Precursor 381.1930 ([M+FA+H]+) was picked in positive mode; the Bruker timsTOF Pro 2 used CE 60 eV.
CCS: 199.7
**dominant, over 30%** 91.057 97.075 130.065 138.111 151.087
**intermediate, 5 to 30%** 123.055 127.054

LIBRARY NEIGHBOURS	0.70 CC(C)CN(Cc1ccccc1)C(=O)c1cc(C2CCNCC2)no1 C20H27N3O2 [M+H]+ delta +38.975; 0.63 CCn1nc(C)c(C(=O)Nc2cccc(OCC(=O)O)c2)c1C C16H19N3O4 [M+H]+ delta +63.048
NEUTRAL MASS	334.1794
CANDIDATE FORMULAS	C12H24ClFN8 (+1.8 ppm), C20H22N4O (+2.6 ppm), C12H26F4N4S (-3.6 ppm), C14H24F2N4O3 (-4.2 ppm), C15H22F4N4 (+6.5 ppm); 31 CHNOPSFCl formulas within 10 ppm
FORMULA	C20H22N4O
FRAGMENTS	151.087 C8H11N2O+, 130.065 C9H8N+, 127.054 C10H7+, 123.055 C6H7N2O+, 97.075 C5H9N2+
SMILES	CCn1nc(C)c(C(=O)N2CC=C(c3ccc(C#N)cc3)CC2)c1C
